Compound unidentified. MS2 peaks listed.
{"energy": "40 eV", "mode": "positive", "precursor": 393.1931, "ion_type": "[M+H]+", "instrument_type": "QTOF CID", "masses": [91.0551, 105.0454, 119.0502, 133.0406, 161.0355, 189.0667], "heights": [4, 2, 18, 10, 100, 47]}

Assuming [M+H]+, what neutral mass results? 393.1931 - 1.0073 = 392.1858 Da.
Within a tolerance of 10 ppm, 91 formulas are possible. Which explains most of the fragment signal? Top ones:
C19H25FN4O4 -0.4 ppm, 100%
C15H24N10OS +0.8 ppm, 100%
C20H29N2O4P -1.7 ppm, 100%
C21H29ClN2O3 -2.2 ppm, 100%
C22H24N4O3 +2.5 ppm, 100%
Parsimony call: C22H24N4O3 (+2.5 ppm, RDBE 13) beats C19H25FN4O4, which covers the fragments equally but needs more heteroatom kinds.
Annotated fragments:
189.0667 C10H9N2O2+, loss of C12H16N2O
161.0355 C8H5N2O2+, loss of C14H20N2O
133.0406 C7H5N2O+, loss of C15H20N2O2
119.0502 C8H7O+, loss of C14H18N4O2
91.0551 C7H7+, loss of C15H18N4O3
Fragment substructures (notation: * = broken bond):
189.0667 *C(=O)c1ccc2[nH]c(OCC)nc2c1
161.0355 *Oc1nc2cc(C(*)=O)ccc2[nH]1
133.0406 *Oc1nc2cc(*)ccc2[nH]1
119.0502 *C(=O)c1ccc(C)cc1
Spectrum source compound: CCOc1nc2cc(C(=O)N3CCN(C(=O)c4ccc(C)cc4)CC3)ccc2[nH]1, C22H24N4O3.
